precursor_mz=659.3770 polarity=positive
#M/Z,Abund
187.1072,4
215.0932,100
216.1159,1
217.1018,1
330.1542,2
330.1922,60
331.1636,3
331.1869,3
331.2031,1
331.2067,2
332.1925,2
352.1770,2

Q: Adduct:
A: [2M+H]+
Q: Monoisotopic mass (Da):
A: 329.1852
Q: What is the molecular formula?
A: C17H23N5O2
Q: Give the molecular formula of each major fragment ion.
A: 330.1922 C17H24N5O2+; 215.0932 C11H11N4O+
Q: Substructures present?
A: amide, aniline nitrogen, benzene ring, morpholine
Q: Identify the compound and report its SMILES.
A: CC1CN(C(=O)c2ccc(NCc3cnnn3C)cc2)CC(C)O1
Q: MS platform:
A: Bruker timsTOF Pro 2
Q: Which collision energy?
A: 40 eV
Q: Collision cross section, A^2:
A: 263.2
